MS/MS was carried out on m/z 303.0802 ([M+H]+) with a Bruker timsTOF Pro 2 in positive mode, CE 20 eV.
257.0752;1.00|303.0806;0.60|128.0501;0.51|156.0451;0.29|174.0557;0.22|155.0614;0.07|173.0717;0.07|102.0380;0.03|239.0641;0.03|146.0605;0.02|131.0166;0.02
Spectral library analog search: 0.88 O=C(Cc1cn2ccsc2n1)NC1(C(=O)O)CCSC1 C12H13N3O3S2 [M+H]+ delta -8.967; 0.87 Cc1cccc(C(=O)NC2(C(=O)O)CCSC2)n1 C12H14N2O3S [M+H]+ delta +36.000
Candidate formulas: C15H14N2O3S (+1.4 ppm), C7H13ClF2N6O3 (+7.8 ppm), C8H19N2O6PS (+9.2 ppm); 60 CHNOPSFCl formulas within 10 ppm
So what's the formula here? C15H14N2O3S
Label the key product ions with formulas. 257.0752 C14H13N2OS+; 156.0451 C10H6NO+; 128.0501 C9H6N+
Calculate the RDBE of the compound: 10
Putative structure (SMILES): c1cc2ccccc2c(C(=O)NC2(C(=O)O)CCSC2)n1
Identify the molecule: 3-(isoquinoline-1-amido)thiolane-3-carboxylic acid
